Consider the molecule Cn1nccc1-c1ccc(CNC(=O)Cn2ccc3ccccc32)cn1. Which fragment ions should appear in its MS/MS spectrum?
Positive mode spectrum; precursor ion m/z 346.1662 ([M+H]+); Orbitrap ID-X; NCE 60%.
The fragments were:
high (>30%) at m/z 172.087 [C10H10N3+].
mid (5-30%) at m/z 118.065 [C8H8N+] / 130.065 [C9H8N+] / 144.068 [C9H8N2+] / 145.076 [C9H9N2+] / 171.079 [C10H9N3+] / 187.097 [C10H11N4+].
low (<5%) at m/z 173.094 [C10H11N3+] / 215.093 [C11H11N4O+].
